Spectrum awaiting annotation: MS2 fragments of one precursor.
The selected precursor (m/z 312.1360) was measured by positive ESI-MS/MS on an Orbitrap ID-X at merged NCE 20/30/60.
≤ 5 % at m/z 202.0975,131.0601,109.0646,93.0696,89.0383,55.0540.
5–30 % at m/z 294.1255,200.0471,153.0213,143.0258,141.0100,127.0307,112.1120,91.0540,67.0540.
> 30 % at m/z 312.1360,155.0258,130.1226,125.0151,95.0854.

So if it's [M+H]+, the molecule itself is 312.1360 - 1.0073 = 311.1287 Da.
The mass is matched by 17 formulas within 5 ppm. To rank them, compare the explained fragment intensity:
C15H22NO4P +0.3 ppm, 97%
C16H22ClNO3 -0.3 ppm, 97%
C8H22N7O2PS -2.0 ppm, 97%
C10H17N9OS +3.4 ppm, 75%
Fragments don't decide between C16H22ClNO3 and C15H22NO4P here. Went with C16H22ClNO3 (-0.3 ppm, RDBE 6).
Given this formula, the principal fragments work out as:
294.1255 C16H21ClNO2+, loss of water (H2O)
155.0258 C8H8ClO+, loss of C8H15NO2
130.1226 C7H16NO+, loss of C9H7ClO2
125.0151 C7H6Cl+, loss of C9H17NO3; chlorobenzyl
112.1120 C7H14N+, loss of C9H9ClO3
95.0854 C7H11+, loss of C9H12ClNO3
67.0540 C5H7+, loss of C11H16ClNO3
Assigned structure COc1ccc(Cl)cc1CC(=O)NC1CCCCC1CO; molecular formula C16H22ClNO3.
